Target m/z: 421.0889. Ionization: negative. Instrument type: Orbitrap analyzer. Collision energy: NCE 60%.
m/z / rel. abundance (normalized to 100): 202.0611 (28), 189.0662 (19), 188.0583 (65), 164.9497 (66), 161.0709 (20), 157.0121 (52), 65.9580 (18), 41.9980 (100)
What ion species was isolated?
[M+Cl]-
Formula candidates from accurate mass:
C14H22N6O3S2 (0.0 ppm), C19H16F2N4O3 (+1.2 ppm), C14H19F5N4OS (-1.2 ppm), C9H22F3N4O7P (+4.3 ppm); 73 CHNOPSFCl formulas within 5 ppm
Formula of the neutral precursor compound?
C19H16F2N4O3
Does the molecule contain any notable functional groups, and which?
amide, benzene ring, pyridine, aryl fluoride
Give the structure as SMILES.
O=C(Cn1cc(-c2nc(C3CC3)no2)ccc1=O)NCc1ccc(F)cc1F
